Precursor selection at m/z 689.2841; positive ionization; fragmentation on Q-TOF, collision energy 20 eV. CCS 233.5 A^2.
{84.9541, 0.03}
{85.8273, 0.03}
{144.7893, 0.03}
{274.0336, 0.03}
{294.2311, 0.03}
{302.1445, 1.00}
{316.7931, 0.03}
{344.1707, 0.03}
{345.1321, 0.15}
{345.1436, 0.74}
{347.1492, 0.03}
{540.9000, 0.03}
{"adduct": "[2M+H]+", "neutral_mass": "344.1372", "formula": "C18H20N2O5", "fragments": "345.1436 C18H21N2O5+"}
